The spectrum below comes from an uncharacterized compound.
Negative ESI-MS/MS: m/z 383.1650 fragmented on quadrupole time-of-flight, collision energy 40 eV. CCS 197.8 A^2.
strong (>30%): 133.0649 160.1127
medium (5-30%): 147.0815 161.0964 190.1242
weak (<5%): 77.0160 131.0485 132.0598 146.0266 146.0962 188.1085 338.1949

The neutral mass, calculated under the [M+HCOO]- assumption, is 383.1650 - 44.9982 = 338.1668 Da.
Accurate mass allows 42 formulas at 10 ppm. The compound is C17H26N2O3S (+1.1 ppm, 6 rings plus double bonds).
Interpretation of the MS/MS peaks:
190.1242 C12H16NO-, loss of C6H11NO4S
161.0964 C11H13O-, loss of C7H14N2O4S
160.1127 C11H14N-, loss of C7H13NO5S
147.0815 C10H11O-, loss of C8H16N2O4S
133.0649 C9H9O-, loss of C9H18N2O4S
Note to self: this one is CCc1ccc(C2CN(C(=O)NC(C)CS(C)=O)CCO2)cc1, C17H26N2O3S.
